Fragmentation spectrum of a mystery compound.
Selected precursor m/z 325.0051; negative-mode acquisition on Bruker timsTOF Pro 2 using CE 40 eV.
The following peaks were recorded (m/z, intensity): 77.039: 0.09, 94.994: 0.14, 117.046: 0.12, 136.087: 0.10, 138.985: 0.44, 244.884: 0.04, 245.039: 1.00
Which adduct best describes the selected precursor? [M-H]-. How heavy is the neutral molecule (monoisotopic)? 326.0128. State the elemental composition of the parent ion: C13H10ClN2O4S-. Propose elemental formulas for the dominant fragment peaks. 245.039 C12H9N2O2S-; 138.985 C6H3O2S-; 77.039 C6H5-. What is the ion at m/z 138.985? C6H3O2S-. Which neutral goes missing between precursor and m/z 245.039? CHClO2. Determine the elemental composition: C13H11ClN2O4S. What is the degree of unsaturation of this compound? 9. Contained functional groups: carboxylic acid; sulfonamide; benzene ring; pyridine; aryl chloride. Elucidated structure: c1(S(=O)(=O)NCc2ccccn2)ccc(Cl)c(C(=O)O)c1.
